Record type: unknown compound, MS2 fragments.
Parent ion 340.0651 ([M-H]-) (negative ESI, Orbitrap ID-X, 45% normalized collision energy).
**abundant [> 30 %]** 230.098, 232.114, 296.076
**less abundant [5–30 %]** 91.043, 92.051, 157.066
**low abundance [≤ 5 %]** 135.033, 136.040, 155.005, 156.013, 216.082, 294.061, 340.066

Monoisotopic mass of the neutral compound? 341.0722. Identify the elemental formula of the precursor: C18H14NO4S-. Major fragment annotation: 296.076 C17H14NO2S-; 155.005 C6H5NO2S-; 135.033 C7H5NO2-; 92.051 C6H6N-; 91.043 C6H5N-. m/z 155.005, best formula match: C6H5NO2S-. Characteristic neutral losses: CO2 (carbon dioxide) to 296.076. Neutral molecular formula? C18H15NO4S. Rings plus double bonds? 12. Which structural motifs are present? carboxylic acid, aniline nitrogen, sulfonamide, benzene ring. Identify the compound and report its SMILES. Cc1ccc(S(=O)(=O)Nc2ccccc2C(=O)O)c2ccccc12.
